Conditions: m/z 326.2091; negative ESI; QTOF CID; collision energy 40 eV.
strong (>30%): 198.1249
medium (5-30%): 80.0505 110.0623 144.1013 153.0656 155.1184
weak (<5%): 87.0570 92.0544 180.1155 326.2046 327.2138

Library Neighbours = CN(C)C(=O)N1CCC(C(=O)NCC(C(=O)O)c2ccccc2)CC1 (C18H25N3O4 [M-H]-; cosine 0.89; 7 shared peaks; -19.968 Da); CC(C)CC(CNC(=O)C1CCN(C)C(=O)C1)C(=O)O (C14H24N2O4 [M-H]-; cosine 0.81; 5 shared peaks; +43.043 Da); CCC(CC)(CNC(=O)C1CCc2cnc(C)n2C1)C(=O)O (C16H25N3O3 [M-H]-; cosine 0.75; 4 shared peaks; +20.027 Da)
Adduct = [M-H]-
Formula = C16H29N3O4
Fragments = 198.1249 C9H16N3O2-; 155.1184 C8H15N2O-; 153.0656 C7H9N2O2-; 144.1013 C7H14NO2-; 80.0505 C5H6N-
Groups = carboxylic acid; amide; urea; piperidine
Name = 3-{[1-(dimethylcarbamoyl)piperidin-4-yl]formamido}-3-ethylpentanoic acid
Smiles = CCC(CC)(CC(=O)O)NC(=O)C1CCN(C(=O)N(C)C)CC1
